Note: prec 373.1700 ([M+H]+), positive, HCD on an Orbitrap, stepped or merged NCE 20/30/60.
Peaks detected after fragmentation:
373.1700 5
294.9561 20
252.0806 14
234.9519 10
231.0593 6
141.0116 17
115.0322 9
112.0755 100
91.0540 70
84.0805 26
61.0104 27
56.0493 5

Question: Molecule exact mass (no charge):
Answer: 372.1620
Question: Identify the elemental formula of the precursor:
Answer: C19H25N4O2S+
Question: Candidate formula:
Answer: C19H24N4O2S
Question: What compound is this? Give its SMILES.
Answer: Cc1csc(NC(=O)C2CCN(C(=O)N(C)Cc3ccccc3)CC2)n1
Question: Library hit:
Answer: H3B-120
